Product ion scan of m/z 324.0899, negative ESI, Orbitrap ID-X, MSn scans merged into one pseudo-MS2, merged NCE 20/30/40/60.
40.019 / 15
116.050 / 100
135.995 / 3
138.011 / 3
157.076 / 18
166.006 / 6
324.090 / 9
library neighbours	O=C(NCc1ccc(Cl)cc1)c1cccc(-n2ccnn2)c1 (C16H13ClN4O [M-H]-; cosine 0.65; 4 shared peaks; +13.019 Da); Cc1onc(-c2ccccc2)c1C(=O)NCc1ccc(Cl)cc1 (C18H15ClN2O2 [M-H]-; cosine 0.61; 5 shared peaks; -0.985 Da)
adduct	[M-H]-
candidate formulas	C16H20FNOS2 (+0.4 ppm), C9H20N5O4PS (-0.6 ppm), C13H16ClF4N3 (+0.9 ppm), C11H12F5N5O (+3.0 ppm), C18H16ClN3O (-3.1 ppm); 30 CHNOPSFCl formulas within 5 ppm
formula	C18H16ClN3O
fragments	166.006 C8H5ClNO-, 157.076 C10H9N2-, 116.050 C8H6N-, 40.019 C2H2N-
smiles	Cc1cc(C(=O)NCc2ccc(Cl)cc2)n(-c2ccccc2)n1
name	N-[(4-CHLOROPHENYL)METHYL]-3-METHYL-1-PHENYL-1H-PYRAZOLE-5-CARBOXAMIDE
